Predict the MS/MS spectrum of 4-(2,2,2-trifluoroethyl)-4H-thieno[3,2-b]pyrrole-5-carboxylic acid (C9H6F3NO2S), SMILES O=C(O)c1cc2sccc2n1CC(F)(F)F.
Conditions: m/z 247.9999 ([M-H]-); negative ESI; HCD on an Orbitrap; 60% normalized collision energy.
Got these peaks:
116.980; 1.00
163.997; 0.90
143.991; 0.76
131.991; 0.57
120.025; 0.29
159.986; 0.26
50.003; 0.26
98.003; 0.23
162.989; 0.21
74.003; 0.21
100.019; 0.14
122.006; 0.11
92.980; 0.11
73.008; 0.11
162.001; 0.09
184.003; 0.09
81.975; 0.08
179.992; 0.08
80.980; 0.08
56.980; 0.07
